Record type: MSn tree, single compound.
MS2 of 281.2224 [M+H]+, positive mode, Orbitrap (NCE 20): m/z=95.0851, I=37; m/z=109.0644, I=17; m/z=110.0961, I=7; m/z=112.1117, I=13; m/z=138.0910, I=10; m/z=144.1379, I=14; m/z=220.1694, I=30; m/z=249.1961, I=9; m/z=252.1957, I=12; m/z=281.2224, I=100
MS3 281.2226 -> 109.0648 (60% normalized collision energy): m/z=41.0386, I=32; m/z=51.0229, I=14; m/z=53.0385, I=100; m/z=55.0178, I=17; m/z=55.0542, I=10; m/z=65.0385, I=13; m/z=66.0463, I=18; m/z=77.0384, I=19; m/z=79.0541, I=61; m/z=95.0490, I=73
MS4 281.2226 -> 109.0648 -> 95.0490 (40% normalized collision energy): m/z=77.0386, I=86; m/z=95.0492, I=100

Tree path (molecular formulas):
C16H29N2O2+ -(C9H20N2O)-> C7H9O+ -(CH2)-> C6H7O+
1. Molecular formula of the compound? C16H28N2O2
2. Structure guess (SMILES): O=C(NCC1CCC(OC)CC1)C1NCC12CCCC2
